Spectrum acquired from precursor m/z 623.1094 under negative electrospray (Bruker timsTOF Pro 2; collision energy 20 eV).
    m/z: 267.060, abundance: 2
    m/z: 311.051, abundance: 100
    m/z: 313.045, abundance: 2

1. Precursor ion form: [2M-H]-
2. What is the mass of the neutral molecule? 312.0580
3. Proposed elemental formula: C13H13FN2O4S
